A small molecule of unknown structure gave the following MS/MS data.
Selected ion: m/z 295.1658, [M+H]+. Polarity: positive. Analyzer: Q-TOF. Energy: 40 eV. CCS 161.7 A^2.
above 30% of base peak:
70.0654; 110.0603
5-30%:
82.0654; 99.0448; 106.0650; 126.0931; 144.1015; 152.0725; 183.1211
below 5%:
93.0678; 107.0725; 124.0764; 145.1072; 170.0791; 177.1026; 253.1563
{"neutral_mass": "294.1580", "precursor_ion": "C15H23N2O4+", "fragments": "152.0725 C8H10NO2+; 144.1015 C7H14NO2+; 126.0931 C7H12NO+; 110.0603 C6H8NO+; 70.0654 C4H8N+", "formula": "C15H22N2O4", "rdbe": "6", "groups": "carboxylic acid; amide", "smiles": "C(C(C)C(=O)O)N(C(=O)CCc1c(C)noc1C)C1CC1"}
